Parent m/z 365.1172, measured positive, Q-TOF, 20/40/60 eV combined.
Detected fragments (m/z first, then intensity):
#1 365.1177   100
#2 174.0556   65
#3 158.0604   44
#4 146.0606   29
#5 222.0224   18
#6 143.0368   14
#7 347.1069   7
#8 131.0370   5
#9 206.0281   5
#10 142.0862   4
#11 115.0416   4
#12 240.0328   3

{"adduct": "[M+H]+", "formula": "C17H20N2O5S", "name": "2-{1-[(5-methoxyquinolin-8-yl)sulfonyl]piperidin-3-yl}acetic acid", "smiles": "COc1ccc(S(=O)(=O)N2CCCC(CC(=O)O)C2)c2ncccc12"}
